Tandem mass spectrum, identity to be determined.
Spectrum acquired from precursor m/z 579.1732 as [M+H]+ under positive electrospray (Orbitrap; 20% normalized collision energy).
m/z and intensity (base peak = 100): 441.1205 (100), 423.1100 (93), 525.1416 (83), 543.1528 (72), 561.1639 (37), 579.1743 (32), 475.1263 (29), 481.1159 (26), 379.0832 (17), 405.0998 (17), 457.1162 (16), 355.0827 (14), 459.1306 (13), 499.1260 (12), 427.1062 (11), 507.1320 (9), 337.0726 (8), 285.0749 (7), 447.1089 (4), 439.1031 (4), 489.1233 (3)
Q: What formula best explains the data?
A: C27H30O14
Q: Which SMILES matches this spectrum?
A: CC1OC(c2c(O)c(C3OC(CO)C(O)C(O)C3O)c3oc(-c4ccc(O)cc4)cc(=O)c3c2O)C(O)C(O)C1O
Q: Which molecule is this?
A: Isoviolanthin
Q: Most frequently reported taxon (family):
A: Marattiaceae
